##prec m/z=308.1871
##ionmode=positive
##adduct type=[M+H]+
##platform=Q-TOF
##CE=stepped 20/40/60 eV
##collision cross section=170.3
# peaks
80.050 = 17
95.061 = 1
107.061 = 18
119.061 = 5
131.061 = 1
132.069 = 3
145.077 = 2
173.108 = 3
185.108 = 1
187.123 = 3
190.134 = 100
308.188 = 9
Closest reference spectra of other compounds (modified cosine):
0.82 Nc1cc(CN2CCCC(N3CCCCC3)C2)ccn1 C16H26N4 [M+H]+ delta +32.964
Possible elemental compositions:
C18H21N5 (+0.4 ppm), C10H22F5N5 (+0.9 ppm), C15H22FN5O (-3.3 ppm), C12H26ClN5O2 (+7.6 ppm); 17 CHNOPSFCl formulas within 10 ppm
Assigned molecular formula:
C18H21N5
Precursor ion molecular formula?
C18H22N5+
Annotate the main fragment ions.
190.134 C11H16N3+; 107.061 C6H7N2+; 80.050 C5H6N+
Report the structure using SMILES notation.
Nc1cc(CN2CCCCC2c2nc3ccccc3[nH]2)ccn1
